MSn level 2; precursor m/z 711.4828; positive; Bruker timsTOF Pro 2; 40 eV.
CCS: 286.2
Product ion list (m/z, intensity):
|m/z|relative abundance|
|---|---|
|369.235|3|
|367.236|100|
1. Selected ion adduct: [2M+Na]+
2. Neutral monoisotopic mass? 344.2464
3. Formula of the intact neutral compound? C21H32N2O2
